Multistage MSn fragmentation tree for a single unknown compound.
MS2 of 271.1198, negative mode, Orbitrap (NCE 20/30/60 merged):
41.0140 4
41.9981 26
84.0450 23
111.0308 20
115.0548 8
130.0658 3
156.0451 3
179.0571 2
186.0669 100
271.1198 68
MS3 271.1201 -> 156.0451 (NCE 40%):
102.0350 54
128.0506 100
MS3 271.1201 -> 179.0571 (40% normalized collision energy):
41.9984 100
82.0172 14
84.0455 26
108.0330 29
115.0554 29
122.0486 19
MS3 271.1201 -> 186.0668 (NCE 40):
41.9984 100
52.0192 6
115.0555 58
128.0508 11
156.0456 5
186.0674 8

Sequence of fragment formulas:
C14H15N4O2- -(C7H8)-> C7H7N4O2-
C14H15N4O2- -(C4H7NO)-> C10H8N3O-
1. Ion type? [M-H]-
2. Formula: C14H16N4O2
3. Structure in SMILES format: O=C(NC(Cc1ccccc1)c1n[nH]c(=O)[nH]1)C1CC1
